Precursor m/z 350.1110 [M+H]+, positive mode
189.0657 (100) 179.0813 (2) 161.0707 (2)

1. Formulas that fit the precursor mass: C17H14F3N3O2 (-0.3 ppm), C12H20N3O7P (-0.5 ppm), C9H16ClF4N7O (-1.1 ppm), C20H13F2N3O (+3.0 ppm), C14H15F4N3O3 (-3.5 ppm); 47 CHNOPSFCl formulas within 5 ppm
2. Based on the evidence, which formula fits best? C17H14F3N3O2
3. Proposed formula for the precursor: C17H15F3N3O2+
4. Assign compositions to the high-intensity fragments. 189.0657 C10H9N2O2+
5. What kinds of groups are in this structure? amide, nitrile, benzene ring, pyridine, trifluoromethyl
6. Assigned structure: Cc1cc(C)n(CC(=O)Nc2ccccc2C(F)(F)F)c(=O)c1C#N
7. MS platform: Orbitrap ID-X
8. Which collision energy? NCE 15%
